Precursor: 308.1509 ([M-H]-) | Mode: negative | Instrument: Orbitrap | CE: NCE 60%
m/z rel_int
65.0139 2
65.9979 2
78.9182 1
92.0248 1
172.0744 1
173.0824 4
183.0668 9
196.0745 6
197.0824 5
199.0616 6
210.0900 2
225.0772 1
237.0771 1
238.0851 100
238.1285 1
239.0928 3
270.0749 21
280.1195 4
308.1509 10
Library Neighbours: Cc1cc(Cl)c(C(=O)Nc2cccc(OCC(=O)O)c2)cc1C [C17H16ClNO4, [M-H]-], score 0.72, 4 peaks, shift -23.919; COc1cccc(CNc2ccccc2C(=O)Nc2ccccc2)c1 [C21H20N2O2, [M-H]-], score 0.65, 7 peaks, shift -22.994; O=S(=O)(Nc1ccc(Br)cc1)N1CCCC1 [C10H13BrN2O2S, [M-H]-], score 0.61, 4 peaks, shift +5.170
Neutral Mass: 309.1590
Formula: C17H19N5O
Precursor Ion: C17H18N5O-
Fragments: 238.0851 C13H10N4O-, 199.0616 C10H7N4O-, 197.0824 C11H9N4-, 196.0745 C11H8N4-, 183.0668 C10H7N4-
Smiles: C1CCN(Cc2cc(=O)n3[nH]c(-c4cccc(C)c4)nc3n2)C1
Name: 2-(3-METHYLPHENYL)-5-[(PYRROLIDIN-1-YL)METHYL]-4H,7H-[1,2,4]TRIAZOLO[1,5-A]PYRIMIDIN-7-ONE
